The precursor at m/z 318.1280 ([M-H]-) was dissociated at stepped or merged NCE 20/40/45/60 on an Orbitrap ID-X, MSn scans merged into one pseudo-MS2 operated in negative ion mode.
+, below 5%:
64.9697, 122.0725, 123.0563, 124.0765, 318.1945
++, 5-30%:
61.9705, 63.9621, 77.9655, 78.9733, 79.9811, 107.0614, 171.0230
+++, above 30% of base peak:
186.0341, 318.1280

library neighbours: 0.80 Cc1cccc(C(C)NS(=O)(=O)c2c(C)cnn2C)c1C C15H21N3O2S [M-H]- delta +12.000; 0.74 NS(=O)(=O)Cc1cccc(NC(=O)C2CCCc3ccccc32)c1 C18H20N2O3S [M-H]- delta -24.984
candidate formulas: C16H21N3O2S (-0.5 ppm), C14H15F2N7 (-1.3 ppm), C24H17N (-2.6 ppm); 23 CHNOPSFCl formulas within 5 ppm
formula: C16H21N3O2S
precursor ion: C16H20N3O2S-
smiles: S(=O)(=O)(NC(C)CCc1ccccc1)c1cnc(N)c(C)c1
